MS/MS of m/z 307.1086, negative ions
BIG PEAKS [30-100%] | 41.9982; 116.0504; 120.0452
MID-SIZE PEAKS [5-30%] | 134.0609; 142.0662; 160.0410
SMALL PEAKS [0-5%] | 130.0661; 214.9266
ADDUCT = [M-H]-
CANDIDATE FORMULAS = C18H16N2O3 (-0.7 ppm), C12H21ClF4O2 (-2.4 ppm), C11H22ClN4O2P (-3.3 ppm); 22 CHNOPSFCl formulas within 5 ppm
FORMULA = C18H16N2O3
FRAGMENTS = 120.0452 C7H6NO-; 116.0504 C8H6N-; 41.9982 CNO-
NAME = N-benzoyltryptophan
SMILES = O=C(NC(Cc1c[nH]c2ccccc12)C(=O)O)c1ccccc1
INSTRUMENT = Orbitrap ID-X
COLLISION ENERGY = NCE 60%
